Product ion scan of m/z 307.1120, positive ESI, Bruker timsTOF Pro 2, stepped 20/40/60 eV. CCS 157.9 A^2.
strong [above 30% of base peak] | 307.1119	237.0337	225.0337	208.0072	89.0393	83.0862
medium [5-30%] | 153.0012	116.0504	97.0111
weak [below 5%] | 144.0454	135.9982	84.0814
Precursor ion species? [M+H]+. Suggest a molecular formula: C15H18N2O3S. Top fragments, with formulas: 237.0337 C10H9N2O3S+, 225.0337 C9H9N2O3S+, 208.0072 C9H6NO3S+, 153.0012 C7H5O2S+, 144.0454 C9H6NO+, 116.0504 C8H6N+, 97.0111 C5H5S+, 83.0862 C6H11+. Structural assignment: c1ccc(S(=O)(=O)N2CCCC2(C)C)c(-c2ccno2)c1.
